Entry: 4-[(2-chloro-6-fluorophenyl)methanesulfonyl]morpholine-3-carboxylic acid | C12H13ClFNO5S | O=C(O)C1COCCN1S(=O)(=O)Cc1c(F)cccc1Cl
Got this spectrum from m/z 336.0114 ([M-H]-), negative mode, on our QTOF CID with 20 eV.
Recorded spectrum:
{"peaks": [[130.051, 59, "C5H8NO3-"], [132.012, 12, "C4H6NO2S-"], [143.007, 100, "C7H5ClF-"], [185.955, 9, "C7H3ClO2S-"], [206.969, 36, "C7H5ClFO2S-"], [272.015, 16, "C11H11ClNO3S-"], [292.021, 89, "C11H12ClFNO3S-"], [336.012, 63, "C12H12ClFNO5S-"]]}
